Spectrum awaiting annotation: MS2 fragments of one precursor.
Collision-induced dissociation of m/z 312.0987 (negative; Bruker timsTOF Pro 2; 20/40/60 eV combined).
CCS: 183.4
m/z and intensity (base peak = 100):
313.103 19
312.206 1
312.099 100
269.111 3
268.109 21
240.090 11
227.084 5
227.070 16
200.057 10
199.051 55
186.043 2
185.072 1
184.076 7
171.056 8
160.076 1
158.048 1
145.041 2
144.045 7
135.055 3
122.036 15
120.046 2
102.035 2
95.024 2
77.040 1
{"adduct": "[M-H]-", "neutral_mass": "313.1063", "precursor_ion": "C16H14N3O4-", "fragments": "268.109 C15H14N3O2-, 240.090 C14H12N2O2-, 184.076 C12H10NO-, 144.045 C9H6NO-", "formula": "C16H15N3O4", "rdbe": "11", "smiles": "C(=O)(c1cccc(C(=O)O)c1)N1CC2CC1(c1nc(C)no1)C2"}
